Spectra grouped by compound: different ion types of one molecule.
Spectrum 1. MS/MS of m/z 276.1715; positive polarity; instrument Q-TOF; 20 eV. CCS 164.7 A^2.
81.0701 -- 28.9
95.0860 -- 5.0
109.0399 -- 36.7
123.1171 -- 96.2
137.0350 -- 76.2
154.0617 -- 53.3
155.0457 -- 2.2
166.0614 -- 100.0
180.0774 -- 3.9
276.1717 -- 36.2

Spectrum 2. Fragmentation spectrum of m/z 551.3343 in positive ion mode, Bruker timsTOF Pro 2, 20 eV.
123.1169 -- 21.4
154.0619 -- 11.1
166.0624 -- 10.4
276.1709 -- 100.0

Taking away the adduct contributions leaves 275.1642 from 276.1715 as [M+H]+; 275.1635 from 551.3343 as [2M+H]+.
Formula	C15H21N3O2
Fragments	from the [M+H]+ precursor, 166.0614 C7H8N3O2+; 154.0617 C6H8N3O2+; 137.0350 C6H5N2O2+; 123.1171 C9H15+; 109.0399 C5H5N2O+
Smiles	COc1cncc(C(=O)N2CC3(CCC3)C2C(C)C)n1
